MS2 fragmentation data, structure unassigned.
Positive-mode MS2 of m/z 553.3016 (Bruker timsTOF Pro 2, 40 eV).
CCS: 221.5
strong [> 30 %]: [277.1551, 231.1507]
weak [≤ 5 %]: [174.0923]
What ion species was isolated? [2M+H]+. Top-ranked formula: C15H20N2O3. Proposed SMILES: CCC(C(=O)O)N1CCc2c(cccc2NC(C)=O)C1.
